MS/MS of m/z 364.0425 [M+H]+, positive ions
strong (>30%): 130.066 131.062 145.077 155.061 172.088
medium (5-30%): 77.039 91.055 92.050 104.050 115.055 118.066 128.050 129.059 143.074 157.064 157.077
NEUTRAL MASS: 363.0347
FORMULA: C15H13N3O4S2
FRAGMENTS: 172.088 C10H10N3+; 157.077 C10H9N2+; 155.061 C10H7N2+; 145.077 C9H9N2+; 77.039 C6H5+
DIAGNOSTIC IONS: 77.039 = phenyl
SMILES: C(=O)(O)c1ccc(S(=O)(=O)Nc2cc(C)n(-c3ccccc3)n2)s1
NAME: 5-[(5-methyl-1-phenyl-1H-pyrazol-3-yl)sulfamoyl]thiophene-2-carboxylic acid
INSTRUMENT: Bruker timsTOF Pro 2
COLLISION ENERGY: 60 eV
CCS: 181.5
